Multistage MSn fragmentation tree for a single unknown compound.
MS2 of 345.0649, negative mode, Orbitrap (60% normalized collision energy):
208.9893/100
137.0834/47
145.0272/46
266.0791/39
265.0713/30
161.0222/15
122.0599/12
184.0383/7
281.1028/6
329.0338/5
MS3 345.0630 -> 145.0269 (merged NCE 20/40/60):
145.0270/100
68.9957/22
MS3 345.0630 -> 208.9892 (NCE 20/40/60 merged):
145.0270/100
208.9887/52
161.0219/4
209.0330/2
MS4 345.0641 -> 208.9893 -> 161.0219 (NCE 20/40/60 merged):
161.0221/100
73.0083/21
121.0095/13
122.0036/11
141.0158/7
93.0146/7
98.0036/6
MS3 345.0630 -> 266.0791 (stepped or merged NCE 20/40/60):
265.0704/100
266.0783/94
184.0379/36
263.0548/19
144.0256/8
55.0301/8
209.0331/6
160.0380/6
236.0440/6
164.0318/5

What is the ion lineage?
C13H12F3N4O2S- -(C6H8N4O2S)-> C7H4F3-
C13H12F3N4O2S- -(C6H8N4)-> C7H4F3O2S- -(OS)-> C7H4F3O-
Adduct	[M-H]-
Formula	C13H13F3N4O2S
Smiles	CN(C)c1ncc(NS(=O)(=O)c2cccc(C(F)(F)F)c2)cn1
